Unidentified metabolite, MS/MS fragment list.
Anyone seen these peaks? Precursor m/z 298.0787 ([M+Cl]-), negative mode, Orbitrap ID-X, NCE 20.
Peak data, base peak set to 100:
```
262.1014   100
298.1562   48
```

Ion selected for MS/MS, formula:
C13H17ClN3OS-
Give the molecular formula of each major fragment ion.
262.1014 C13H16N3OS-
Can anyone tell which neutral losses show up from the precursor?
ClH (hydrogen chloride) to 262.1014
So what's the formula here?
C13H17N3OS
Total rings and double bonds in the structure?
7
Report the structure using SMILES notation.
C(Nc1ncnc2sccc12)C1(O)CCCCC1
